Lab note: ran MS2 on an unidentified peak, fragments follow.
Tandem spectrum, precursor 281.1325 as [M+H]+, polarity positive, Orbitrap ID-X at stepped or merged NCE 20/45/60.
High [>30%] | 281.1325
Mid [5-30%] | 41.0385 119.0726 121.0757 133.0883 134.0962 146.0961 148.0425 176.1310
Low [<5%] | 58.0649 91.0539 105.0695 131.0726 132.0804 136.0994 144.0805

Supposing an [M+H]+ ion, M works out to 281.1325 - 1.0073 = 280.1252 Da.
Formula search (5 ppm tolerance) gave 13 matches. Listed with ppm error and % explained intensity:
C12H14F2N6 +1.5 ppm, 94%
C14H20N2O2S +2.4 ppm, 100%
C9H15F3N6O -2.6 ppm, 91%
The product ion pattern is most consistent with C14H20N2O2S (mass error +2.4 ppm, RDBE 6).
MS2 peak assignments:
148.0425 C5H10NO2S+, loss of C9H11N
146.0961 C10H12N+, loss of C4H9NO2S
134.0962 C9H12N+, loss of C5H9NO2S
133.0883 C9H11N+, loss of C5H10NO2S
41.0385 C3H5+, loss of C11H16N2O2S
The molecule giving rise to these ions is c1cccc(C2CN(C)CCN2S(=O)(=O)C2CC2)c1 (C14H20N2O2S).
